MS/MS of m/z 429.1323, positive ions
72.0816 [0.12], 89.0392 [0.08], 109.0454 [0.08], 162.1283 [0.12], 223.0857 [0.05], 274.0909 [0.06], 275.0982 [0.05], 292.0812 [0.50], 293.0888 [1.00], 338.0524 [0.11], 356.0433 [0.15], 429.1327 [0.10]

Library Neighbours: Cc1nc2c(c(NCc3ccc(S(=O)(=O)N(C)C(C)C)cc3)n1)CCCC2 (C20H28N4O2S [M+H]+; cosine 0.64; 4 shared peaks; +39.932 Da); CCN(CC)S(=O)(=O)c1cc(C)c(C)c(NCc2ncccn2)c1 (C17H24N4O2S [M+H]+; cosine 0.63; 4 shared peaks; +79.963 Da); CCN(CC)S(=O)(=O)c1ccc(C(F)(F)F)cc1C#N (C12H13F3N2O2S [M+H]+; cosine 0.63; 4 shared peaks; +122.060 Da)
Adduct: [M+H]+
Neutral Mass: 428.1242
Formula: C17H19F3N6O2S
Precursor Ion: C17H20F3N6O2S+
Smiles: CCN(CC)S(=O)(=O)c1ccc(CNc2ccc3nnc(C(F)(F)F)n3n2)cc1
Instrument: Bruker timsTOF Pro 2
Collision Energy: 40 eV
Ccs: 205.8
